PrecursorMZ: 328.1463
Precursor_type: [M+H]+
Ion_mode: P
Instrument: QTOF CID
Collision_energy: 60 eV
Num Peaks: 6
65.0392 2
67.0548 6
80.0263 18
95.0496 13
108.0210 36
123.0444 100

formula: C18H18FN3O2
groups: amide; aniline nitrogen; nitrile; benzene ring; piperazine; furan; aryl fluoride
smiles: C1CN(C(=O)c2ccoc2CC)CCN1c1cccc(F)c1C#N
